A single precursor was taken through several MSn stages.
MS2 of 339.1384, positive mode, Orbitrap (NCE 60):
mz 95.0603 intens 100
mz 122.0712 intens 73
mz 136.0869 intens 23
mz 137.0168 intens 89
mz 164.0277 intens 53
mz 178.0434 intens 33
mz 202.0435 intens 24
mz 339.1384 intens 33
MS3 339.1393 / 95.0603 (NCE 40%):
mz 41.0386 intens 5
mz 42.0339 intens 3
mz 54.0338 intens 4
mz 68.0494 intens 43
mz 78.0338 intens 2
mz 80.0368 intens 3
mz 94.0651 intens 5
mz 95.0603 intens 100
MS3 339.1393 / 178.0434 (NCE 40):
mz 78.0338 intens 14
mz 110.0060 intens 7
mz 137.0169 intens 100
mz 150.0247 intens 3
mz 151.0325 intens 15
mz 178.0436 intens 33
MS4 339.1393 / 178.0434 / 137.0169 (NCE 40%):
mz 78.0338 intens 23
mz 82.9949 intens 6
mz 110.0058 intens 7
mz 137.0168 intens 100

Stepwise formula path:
C17H19N6S+, minus C12H12N4S gives C5H7N2+
C17H19N6S+, minus C9H11N3 gives C8H8N3S+, minus C2H3N gives C6H5N2S+
ADDUCT	[M+H]+
FORMULA	C17H18N6S
SMILES	Cc1cncnc1N1CC2CN(c3nc4cnccc4s3)CC2C1
